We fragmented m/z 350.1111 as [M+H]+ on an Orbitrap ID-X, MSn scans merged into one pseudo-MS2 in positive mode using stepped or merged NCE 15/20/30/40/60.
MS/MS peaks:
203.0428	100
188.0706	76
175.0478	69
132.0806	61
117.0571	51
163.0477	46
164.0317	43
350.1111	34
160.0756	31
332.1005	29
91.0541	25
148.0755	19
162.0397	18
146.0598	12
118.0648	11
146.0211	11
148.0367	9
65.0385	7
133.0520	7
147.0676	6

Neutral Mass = 349.1038
Precursor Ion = C17H15F3N3O2+
Fragments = 203.0428 C8H6F3N2O+; 188.0706 C11H10NO2+; 175.0478 C7H6F3N2+; 132.0806 C9H10N+; 117.0571 C8H7N+
Formula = C17H14F3N3O2
Rdbe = 11
Groups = amide, benzene ring, pyridine, indole, trifluoromethyl
Smiles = Cn1ccc2c(OCC(=O)Nc3ccc(C(F)(F)F)cn3)cccc21
Name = EiM08-38356
